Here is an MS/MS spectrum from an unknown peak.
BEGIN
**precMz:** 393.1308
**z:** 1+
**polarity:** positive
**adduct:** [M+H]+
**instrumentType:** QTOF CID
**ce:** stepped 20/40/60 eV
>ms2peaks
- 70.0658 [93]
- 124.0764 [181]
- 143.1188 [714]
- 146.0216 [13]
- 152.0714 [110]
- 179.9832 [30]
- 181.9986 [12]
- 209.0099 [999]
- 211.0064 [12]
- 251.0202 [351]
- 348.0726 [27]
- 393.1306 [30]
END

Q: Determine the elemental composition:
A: C16H20ClF3N4O2
Q: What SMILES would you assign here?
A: CN(C)C(=O)C1CCCN1C(=O)CCNc1ncc(C(F)(F)F)cc1Cl
